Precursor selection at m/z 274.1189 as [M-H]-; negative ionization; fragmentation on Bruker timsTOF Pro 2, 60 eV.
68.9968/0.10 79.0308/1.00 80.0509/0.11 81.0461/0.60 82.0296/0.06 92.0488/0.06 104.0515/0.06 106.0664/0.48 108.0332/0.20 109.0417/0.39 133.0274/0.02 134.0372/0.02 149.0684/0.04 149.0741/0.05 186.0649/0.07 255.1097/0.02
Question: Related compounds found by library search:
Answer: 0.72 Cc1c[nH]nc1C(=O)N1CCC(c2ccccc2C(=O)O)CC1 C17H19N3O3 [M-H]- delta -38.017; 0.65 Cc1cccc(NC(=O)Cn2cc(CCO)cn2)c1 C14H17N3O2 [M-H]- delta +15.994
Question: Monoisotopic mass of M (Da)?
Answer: 275.1245
Question: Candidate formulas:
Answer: C11H21ClF3NO (-0.7 ppm), C14H17N3O3 (-3.0 ppm), C12H16F3N3O (+5.9 ppm), C10H21N5S2 (+8.5 ppm); 16 CHNOPSFCl formulas within 10 ppm
Question: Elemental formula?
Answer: C12H16F3N3O
Question: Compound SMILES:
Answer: Cc1c[nH]nc1C(=O)N1CCC(CC(F)(F)F)CC1
Question: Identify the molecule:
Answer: 1-(4-methyl-1H-pyrazole-3-carbonyl)-4-(2,2,2-trifluoroethyl)piperidine
